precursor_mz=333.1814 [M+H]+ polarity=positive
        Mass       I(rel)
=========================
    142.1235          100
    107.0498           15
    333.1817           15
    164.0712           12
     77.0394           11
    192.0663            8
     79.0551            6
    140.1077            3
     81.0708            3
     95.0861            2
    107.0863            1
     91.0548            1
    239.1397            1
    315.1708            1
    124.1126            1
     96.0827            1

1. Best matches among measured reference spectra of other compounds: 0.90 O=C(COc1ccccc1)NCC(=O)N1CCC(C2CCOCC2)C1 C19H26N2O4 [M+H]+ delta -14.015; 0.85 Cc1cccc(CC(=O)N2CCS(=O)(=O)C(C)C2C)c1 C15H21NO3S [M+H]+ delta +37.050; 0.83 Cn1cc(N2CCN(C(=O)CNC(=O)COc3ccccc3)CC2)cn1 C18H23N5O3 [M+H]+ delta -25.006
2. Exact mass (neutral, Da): 332.1736
3. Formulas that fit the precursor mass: C18H24N2O4 (+1.6 ppm), C15H28ClF3O2 (+3.4 ppm), C15H28N2O4S (-8.6 ppm), C13H22F2N6O2 (-9.4 ppm), C14H20N8O2 (+9.6 ppm); 34 CHNOPSFCl formulas within 10 ppm
4. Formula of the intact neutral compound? C18H24N2O4
5. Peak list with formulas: 192.0663 C10H10NO3+, 164.0712 C9H10NO2+, 142.1235 C8H16NO+, 140.1077 C8H14NO+, 107.0498 C7H7O+, 79.0551 C6H7+, 77.0394 C6H5+
6. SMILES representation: O=C(COc1ccccc1)NCC(=O)N1CCCC2(CCOC2)C1
7. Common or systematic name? N-(2-{2-oxa-7-azaspiro[4.5]decan-7-yl}-2-oxoethyl)-2-phenoxyacetamide
8. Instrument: Bruker timsTOF Pro 2
9. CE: stepped 20/40/60 eV
10. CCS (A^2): 178.1
